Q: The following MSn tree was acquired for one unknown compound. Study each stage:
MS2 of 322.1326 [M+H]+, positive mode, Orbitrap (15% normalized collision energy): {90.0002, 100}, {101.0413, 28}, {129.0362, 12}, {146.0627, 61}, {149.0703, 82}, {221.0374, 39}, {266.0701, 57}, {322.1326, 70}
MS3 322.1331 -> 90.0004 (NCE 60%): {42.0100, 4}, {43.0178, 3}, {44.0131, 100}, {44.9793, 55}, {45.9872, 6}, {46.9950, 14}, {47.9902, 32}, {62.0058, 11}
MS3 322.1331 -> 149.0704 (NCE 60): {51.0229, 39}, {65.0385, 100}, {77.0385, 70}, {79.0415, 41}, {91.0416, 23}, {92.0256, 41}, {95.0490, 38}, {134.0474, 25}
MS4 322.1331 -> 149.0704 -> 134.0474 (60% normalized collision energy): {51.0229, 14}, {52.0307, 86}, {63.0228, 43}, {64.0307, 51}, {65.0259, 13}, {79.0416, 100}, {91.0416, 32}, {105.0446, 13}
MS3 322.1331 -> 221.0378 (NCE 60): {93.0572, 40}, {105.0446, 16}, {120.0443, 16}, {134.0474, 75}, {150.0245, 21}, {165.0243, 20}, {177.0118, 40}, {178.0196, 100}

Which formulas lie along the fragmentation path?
C14H20N5O2S+ -(C12H16N4O)-> C2H4NOS+
formula	C14H19N5O2S
smiles	COc1ccccc1-n1nnnc1SCC(=O)NC(C)(C)C
name	N-(tert-butyl)-2-{[1-(2-methoxyphenyl)-1H-tetraazol-5-yl]thio}acetamide
